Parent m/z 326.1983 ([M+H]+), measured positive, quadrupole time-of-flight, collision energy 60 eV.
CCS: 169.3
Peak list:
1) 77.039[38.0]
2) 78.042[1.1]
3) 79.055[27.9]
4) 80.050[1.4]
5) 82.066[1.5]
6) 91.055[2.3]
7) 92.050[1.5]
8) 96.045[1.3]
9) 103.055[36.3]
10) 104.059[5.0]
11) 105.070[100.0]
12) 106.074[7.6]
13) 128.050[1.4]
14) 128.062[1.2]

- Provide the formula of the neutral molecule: C18H23N5O
- 2D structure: O=C(C1CCc2nnnn2CC1)N(CCc1ccccc1)C1CC1
